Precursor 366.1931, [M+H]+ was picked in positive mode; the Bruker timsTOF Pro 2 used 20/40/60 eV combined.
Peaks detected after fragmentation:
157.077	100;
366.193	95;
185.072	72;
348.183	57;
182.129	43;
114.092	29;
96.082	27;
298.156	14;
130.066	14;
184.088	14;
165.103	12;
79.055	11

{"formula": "C20H23N5O2", "fragments": "348.183 C20H22N5O+; 298.156 C17H20N3O2+; 185.072 C11H9N2O+; 182.129 C9H16N3O+; 157.077 C10H9N2+; 130.066 C9H8N+; 114.092 C6H12NO+; 96.082 C6H10N+", "neutral_losses": "H2O (water) to 348.183", "groups": "amide, alcohol, benzene ring, pyrazole", "smiles": "O=C(Cc1ccn(-c2ccccc2)n1)NC1CC(Cn2cccn2)CC1O"}
